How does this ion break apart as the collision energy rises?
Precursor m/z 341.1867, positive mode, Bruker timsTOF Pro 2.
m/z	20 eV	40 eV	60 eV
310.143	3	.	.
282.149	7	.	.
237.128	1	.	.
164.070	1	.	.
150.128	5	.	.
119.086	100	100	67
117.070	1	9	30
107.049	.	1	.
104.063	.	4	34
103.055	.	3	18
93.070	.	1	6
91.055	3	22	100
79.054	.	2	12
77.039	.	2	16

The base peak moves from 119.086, C9H11+, at the lowest energy to 91.055, C7H7+, at the highest.
Question: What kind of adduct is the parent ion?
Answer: [M+H]+
Question: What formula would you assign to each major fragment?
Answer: 119.086 C9H11+, 117.070 C9H9+, 104.063 C8H8+, 103.055 C8H7+, 91.055 C7H7+, 79.054 C6H7+, 77.039 C6H5+
Question: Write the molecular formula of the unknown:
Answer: C20H24N2O3
Question: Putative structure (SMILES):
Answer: C(=O)(COc1ccccc1)NCC(=O)N(C)Cc1ccc(CC)cc1
